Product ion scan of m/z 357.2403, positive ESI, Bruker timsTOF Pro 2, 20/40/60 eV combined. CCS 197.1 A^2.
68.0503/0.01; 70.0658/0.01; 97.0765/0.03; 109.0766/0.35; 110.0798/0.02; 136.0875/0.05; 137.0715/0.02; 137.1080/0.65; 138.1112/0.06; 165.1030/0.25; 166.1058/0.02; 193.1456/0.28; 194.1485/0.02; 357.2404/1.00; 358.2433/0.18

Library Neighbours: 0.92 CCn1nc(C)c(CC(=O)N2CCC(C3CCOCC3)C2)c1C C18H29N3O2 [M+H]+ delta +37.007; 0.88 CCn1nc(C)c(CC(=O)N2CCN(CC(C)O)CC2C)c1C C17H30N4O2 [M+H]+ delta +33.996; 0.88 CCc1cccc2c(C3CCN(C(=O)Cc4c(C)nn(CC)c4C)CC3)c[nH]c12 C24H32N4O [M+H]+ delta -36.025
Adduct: [M+H]+
Neutral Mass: 356.2325
Candidate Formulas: C19H28N6O (+1.6 ppm), C16H34F2N2O2S (+5.9 ppm), C23H32O3 (-6.0 ppm); 27 CHNOPSFCl formulas within 10 ppm
Formula: C19H28N6O
Fragments: 193.1456 C10H17N4+; 165.1030 C9H13N2O+; 137.1080 C8H13N2+; 136.0875 C7H10N3+; 109.0766 C6H9N2+
Smiles: CCn1nc(C)c(CC(=O)Nc2ccc(N3CCN(C)CC3)cn2)c1C
